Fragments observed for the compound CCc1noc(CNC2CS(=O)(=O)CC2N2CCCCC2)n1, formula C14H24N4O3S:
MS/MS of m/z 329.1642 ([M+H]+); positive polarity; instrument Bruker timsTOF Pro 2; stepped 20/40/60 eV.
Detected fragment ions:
• 329.1648 — 100,
• 244.0749 — 13,
• 202.0902 — 39,
• 138.1282 — 92,
• 112.1125 — 44,
• 99.0558 — 12,
• 82.0651 — 15
Ion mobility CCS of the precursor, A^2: 174.9
